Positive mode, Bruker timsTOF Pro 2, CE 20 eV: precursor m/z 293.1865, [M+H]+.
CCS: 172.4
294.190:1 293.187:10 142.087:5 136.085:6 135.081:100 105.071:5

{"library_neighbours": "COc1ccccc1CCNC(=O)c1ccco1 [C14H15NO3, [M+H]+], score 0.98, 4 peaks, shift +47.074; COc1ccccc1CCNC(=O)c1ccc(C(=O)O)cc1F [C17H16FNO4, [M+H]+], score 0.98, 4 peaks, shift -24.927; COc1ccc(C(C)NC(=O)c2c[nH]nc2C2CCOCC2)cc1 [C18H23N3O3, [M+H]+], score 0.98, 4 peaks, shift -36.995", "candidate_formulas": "C9H24N8OS (-0.5 ppm), C16H24N2O3 (+1.8 ppm), C10H25N6O2P (+5.3 ppm), C9H21FN8O2 (+7.1 ppm); 13 CHNOPSFCl formulas within 10 ppm", "formula": "C16H24N2O3", "rdbe": "6", "name": "4-(aminomethyl)-N-[(2-methoxy-4-methylphenyl)methyl]oxane-4-carboxamide", "smiles": "COc1cc(C)ccc1CNC(=O)C1(CN)CCOCC1"}
